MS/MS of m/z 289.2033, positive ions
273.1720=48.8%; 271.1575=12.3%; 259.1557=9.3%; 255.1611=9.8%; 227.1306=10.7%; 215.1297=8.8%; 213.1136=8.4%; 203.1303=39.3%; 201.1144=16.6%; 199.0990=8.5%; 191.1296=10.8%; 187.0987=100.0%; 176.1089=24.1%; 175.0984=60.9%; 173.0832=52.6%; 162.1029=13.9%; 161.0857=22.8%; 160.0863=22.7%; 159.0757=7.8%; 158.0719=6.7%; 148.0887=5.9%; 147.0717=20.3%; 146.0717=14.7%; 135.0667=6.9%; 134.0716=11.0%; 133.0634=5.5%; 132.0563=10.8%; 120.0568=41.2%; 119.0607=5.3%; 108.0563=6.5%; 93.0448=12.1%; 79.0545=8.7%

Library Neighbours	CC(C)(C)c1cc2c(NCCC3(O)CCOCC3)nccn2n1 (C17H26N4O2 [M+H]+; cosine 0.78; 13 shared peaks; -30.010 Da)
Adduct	[M+H]+
Formula	C16H24N4O
Groups	alcohol, piperidine, pyrazole
Smiles	CC(C)(C)c1cc2c(N3CCC(CO)CC3)nccn2n1
Instrument	Bruker timsTOF Pro 2
Collision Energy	60 eV
Ccs	176.9
